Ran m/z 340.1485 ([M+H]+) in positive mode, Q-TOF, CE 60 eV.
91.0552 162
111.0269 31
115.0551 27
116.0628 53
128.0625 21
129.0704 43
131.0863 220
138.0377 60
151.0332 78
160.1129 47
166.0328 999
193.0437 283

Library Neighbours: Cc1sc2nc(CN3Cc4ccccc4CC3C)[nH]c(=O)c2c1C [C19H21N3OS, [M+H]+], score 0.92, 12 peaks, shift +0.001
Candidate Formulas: C15H24ClF2NO3 (-0.2 ppm), C19H21N3OS (+2.0 ppm), C20H22NO2P (+7.1 ppm), C12H23F5NO2P (+7.6 ppm), C11H19F6N3O2 (+9.1 ppm); 49 CHNOPSFCl formulas within 10 ppm
Formula: C19H21N3OS
Fragments: 193.0437 C9H9N2OS+, 160.1129 C11H14N+, 151.0332 C7H7N2S+, 131.0863 C10H11+, 129.0704 C10H9+, 116.0628 C9H8+, 91.0552 C7H7+
Diagnostic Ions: 91.0552 = benzyl/tropylium
Groups: tertiary amine, benzene ring, thiophene, pyrimidine
Smiles: Cc1sc2nc(CN3CCc4ccccc4C3C)[nH]c(=O)c2c1C
